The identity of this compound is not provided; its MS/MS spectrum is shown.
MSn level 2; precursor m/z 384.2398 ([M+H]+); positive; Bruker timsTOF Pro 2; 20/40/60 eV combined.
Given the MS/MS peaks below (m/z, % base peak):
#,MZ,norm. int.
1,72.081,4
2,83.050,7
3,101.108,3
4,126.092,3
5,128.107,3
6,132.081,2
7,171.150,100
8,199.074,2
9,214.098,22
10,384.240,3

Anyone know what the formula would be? C21H29N5O2
Candidate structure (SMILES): CCc1c(NC(=O)N2CCN(CC)C3(CCOC3)C2)cnn1-c1ccccc1
